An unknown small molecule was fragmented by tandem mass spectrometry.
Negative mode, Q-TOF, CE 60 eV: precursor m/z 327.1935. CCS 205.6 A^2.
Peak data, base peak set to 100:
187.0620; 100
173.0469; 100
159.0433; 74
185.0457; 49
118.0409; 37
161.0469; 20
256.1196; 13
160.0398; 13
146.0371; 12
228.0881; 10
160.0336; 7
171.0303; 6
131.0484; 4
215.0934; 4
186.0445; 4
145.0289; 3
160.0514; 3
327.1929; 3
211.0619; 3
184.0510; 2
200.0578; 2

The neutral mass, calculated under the [M-H]- assumption, is 327.1935 + 1.0073 = 328.2008 Da.
With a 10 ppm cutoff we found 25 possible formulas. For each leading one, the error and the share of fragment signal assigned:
C17H32N2S2 +0.3 ppm, 69%
C13H29FN2O6 -0.6 ppm, 61%
C17H24N6O -1.2 ppm, 98%
C9H26ClFN10 -2.0 ppm, 59%
C12H24F4N6 +2.8 ppm, 68%
Evidence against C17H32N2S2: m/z 118.0409 is matched only by C6H4N3- from C17H24N6O.
Best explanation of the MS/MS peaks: C17H24N6O (-1.2 ppm, RDBE 9).
Fragment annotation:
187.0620 C9H7N4O-, loss of C8H16N2
185.0457 C9H5N4O-, loss of C8H18N2
173.0469 C8H5N4O-, loss of C9H18N2
161.0469 C7H5N4O-, loss of C10H18N2
118.0409 C6H4N3-, loss of C11H19N3O
Correct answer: O=c1[nH]cnc2c(N3CCN(C4CCCN(C)C4)CC3)nccc12 with formula C17H24N6O
